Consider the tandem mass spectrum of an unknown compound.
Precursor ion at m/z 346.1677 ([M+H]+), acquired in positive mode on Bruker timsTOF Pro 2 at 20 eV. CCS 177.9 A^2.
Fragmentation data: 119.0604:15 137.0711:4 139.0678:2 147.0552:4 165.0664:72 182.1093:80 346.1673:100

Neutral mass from [M+H]+: 346.1677 - 1.0073 = 345.1604 Da.
Formula: C17H20FN5O2, +0.9 ppm, RDBE 10 (one of 47 candidates at 10 ppm).
My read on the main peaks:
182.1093 C9H13FN3+, loss of C8H8N2O2
165.0664 C8H9N2O2+, loss of C9H12FN3
147.0552 C8H7N2O+, loss of C9H14FN3O
137.0711 C7H9N2O+, loss of C10H12FN3O
119.0604 C7H7N2+, loss of C10H14FN3O2
Cleavage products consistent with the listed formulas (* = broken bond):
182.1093 *N1CCN(c2ccc(F)cn2)CC1
165.0664 *C(=O)c1c[nH]nc1C1CCOC1
137.0711 *c1c[nH]nc1C1CCOC1
Match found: C17H20FN5O2 / O=C(c1c[nH]nc1C1CCOC1)N1CCN(c2ccc(F)cn2)CC1
